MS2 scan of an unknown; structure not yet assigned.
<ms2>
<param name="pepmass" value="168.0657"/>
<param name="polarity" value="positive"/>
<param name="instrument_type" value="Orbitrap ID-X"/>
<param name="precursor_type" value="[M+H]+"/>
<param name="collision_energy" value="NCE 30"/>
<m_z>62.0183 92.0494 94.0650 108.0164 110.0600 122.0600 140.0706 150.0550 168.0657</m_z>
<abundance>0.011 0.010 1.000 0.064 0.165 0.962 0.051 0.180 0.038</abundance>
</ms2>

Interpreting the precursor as [M+H]+ gives M = 168.0657 - 1.0073, i.e. 167.0584 Da.
Neutral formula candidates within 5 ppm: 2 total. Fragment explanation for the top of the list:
C8H9NO3 +1.1 ppm, 97%
C6H11F2NS +2.4 ppm, 0%
The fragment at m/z 122.0600 argues against C6H11F2NS, since only C8H9NO3 gives a fit, namely C7H8NO+.
C8H9NO3 was retained as the molecular formula: +1.1 ppm, RDBE 5, best fragment agreement.
Peak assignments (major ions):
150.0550 C8H8NO2+, loss of water (H2O)
140.0706 C7H10NO2+, loss of carbon monoxide (CO)
122.0600 C7H8NO+, loss of formic acid (or H2O + CO) (CH2O2)
110.0600 C6H8NO+, loss of C2H2O2
94.0650 C6H8N+, loss of C2H2O3
Correct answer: Cc1ccn(CC(=O)O)c(=O)c1 with formula C8H9NO3
